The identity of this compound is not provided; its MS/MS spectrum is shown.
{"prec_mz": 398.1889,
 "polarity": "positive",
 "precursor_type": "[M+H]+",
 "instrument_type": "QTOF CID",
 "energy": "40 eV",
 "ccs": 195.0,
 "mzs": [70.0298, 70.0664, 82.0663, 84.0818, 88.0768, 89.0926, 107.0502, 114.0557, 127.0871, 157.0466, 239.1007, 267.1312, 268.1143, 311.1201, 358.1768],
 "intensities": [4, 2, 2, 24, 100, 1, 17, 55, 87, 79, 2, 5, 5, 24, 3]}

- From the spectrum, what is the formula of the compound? C19H25F2N3O4
- SMILES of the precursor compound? O=C(Cc1ccc(OC(F)F)cc1)N1CCC(NC(=O)N2CCOCC2)CC1
- Assigned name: N-(1-{2-[4-(difluoromethoxy)phenyl]acetyl}piperidin-4-yl)morpholine-4-carboxamide
